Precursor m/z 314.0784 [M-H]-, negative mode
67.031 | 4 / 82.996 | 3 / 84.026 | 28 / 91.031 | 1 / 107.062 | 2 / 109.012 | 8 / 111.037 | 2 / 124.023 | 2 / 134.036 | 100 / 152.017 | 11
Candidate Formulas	C13H15F2N3O2S (+1.2 ppm), C8H10F5N7O (-3.2 ppm), C8H16ClF2N7S (+3.9 ppm), C18H12F3NO (-4.5 ppm), C9H11F2N9S (+9.7 ppm); 52 CHNOPSFCl formulas within 10 ppm
Formula	C13H15F2N3O2S
Fragments	152.017 C7H6NOS-; 134.036 C6H4N3O-; 109.012 C6H5S-; 82.996 C4H3S-; 67.031 C3H3N2-
Smiles	O=C(NC(CCO)c1cccs1)c1ccnn1CC(F)F
Instrument	Bruker timsTOF Pro 2
Collision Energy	40 eV
Ccs	166.3
